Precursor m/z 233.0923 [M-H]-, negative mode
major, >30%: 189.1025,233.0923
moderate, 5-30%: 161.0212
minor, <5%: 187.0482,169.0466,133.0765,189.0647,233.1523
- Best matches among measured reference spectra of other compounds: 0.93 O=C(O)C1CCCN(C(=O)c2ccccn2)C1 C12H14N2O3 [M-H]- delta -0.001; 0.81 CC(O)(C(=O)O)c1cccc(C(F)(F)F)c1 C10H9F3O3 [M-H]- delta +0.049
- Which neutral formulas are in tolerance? C6H15N6O2P (+0.7 ppm), C12H14N2O3 (-3.7 ppm), C12H17ClF2 (+3.8 ppm); 6 CHNOPSFCl formulas within 5 ppm
- What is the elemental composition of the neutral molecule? C12H14N2O3
- Neutral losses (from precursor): CO2 (carbon dioxide) to 189.1025
- Structure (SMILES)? CC1Nc2ccc(C(=O)O)cc2NC(=O)C1C
- Which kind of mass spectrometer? Orbitrap ID-X
- CE: 20% (normalized)
